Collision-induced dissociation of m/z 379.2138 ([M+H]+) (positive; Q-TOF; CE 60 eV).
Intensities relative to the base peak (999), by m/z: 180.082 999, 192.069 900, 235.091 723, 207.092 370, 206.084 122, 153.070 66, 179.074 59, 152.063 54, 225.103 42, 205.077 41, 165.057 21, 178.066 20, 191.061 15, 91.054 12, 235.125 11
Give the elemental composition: C22H26N4O2. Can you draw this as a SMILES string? c1cc(C)cc(-n2cnc3cc(C(=O)N4CCN(CCO)C(C)C4)ccc32)c1.
